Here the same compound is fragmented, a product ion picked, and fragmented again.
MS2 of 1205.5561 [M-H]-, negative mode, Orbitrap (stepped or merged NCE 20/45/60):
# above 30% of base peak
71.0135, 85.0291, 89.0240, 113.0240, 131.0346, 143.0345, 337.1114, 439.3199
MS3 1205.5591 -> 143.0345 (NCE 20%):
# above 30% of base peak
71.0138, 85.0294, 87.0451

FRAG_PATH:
C57H89O27- -(C51H82O23)-> C6H7O4-
Q: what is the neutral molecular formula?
C57H90O27
Ontology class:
Terpene glycosides
Structure, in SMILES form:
C1(O)C(OC2C(OC(=O)C34CCC(C)(C)CC3C3=CCC5C6(C)CC(O)C(OC7OC(CO)C(O)C(O)C7OC7OCC(O)C(O)C7O)C(C)(C(=O)O)C6CCC5(C)C3(C)CC4)OCC(O)C2O)OC(C)C(OC2OCC(O)C(O)C2O)C1O
